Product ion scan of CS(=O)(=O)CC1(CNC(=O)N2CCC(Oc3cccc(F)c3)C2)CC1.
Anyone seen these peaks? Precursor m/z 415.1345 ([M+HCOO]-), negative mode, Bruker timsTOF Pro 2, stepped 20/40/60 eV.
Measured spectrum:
| m/z | rel. int. | ion |
|---|---|---|
| 91.0194 | 4 | C6H3O- |
| 111.0253 | 100 | C6H4FO- |
| 188.0386 | 3 | C7H10NO3S- |
| 257.0968 | 14 | C11H17N2O3S- |
| 369.1296 | 71 | C17H22FN2O4S- |
| 415.1339 | 4 |  |
Collision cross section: 197.0
